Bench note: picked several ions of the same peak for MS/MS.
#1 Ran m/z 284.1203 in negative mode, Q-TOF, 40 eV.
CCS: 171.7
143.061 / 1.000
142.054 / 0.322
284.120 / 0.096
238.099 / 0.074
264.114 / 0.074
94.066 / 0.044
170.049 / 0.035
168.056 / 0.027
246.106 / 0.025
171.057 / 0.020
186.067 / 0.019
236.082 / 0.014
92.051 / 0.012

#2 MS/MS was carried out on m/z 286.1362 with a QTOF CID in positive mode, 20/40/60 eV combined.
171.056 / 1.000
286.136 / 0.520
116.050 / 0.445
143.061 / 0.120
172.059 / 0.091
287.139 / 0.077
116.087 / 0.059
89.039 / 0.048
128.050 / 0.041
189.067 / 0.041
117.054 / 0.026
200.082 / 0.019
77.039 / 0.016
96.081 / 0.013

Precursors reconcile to 285.1276 from 284.1203 as [M-H]-, 285.1289 from 286.1362 as [M+H]+.
{"formula": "C16H16FN3O", "fragments": "from the [M+H]+ precursor, 171.056 C10H7N2O+, 128.050 C6H7FNO+, 116.087 C6H11FN+", "smiles": "O=C(c1c[nH]c(-c2ccccc2)n1)N1CC2C(CF)C2C1"}
